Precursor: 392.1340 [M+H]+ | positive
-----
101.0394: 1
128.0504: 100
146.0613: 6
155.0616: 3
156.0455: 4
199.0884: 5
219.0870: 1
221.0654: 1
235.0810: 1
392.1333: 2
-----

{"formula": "C18H16F3N5O2", "name": "1-{3-[1-(2,2,2-trifluoroethyl)-1H-1,2,4-triazol-3-yl]morpholine-4-carbonyl}isoquinoline", "smiles": "c1cccc2ccnc(C(=O)N3CCOCC3c3ncn(CC(F)(F)F)n3)c12", "instrument": "Bruker timsTOF Pro 2", "collision_energy": "40 eV", "ccs": "185.4"}
